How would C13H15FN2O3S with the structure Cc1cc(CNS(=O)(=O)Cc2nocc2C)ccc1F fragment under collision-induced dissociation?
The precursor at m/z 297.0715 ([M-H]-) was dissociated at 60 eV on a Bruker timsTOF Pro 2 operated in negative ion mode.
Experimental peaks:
above 30% of base peak: [63.9621 [O2S-], 82.0303 [C4H4NO-]]
5-30%: [109.0482, 89.0376, 81.0201, 109.0401]
below 5%: [166.0147, 166.0107, 123.0596, 98.0601 [C5H8NO-], 64.9707 [HO2S-]]
Ion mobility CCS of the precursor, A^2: 167.4
